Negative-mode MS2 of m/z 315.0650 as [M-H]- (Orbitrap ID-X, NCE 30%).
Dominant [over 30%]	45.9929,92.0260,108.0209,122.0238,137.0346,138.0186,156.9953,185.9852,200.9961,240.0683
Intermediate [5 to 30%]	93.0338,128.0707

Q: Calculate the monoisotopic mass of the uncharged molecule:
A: 316.0729
Q: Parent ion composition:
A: C12H15N2O6S-
Q: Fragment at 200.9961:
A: C6H5N2O4S-
Q: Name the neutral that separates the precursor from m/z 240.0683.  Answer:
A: CHNO3
Q: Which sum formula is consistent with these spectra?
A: C12H16N2O6S
Q: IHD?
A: 6
Q: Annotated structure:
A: CC(C)CC(NS(=O)(=O)c1ccccc1[N+](=O)[O-])C(=O)O
